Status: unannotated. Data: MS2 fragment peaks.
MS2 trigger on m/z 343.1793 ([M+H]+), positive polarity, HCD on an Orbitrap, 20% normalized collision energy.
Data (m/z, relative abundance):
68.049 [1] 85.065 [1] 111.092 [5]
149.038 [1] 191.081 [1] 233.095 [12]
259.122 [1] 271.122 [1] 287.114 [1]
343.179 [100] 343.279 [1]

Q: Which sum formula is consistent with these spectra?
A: C15H26N4O3S
Q: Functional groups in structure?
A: tertiary amine, sulfonamide, pyrrolidine, pyrazole
Q: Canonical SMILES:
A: Cc1nn(C)c(C)c1S(=O)(=O)NC1CCN(C2CCOCC2)C1
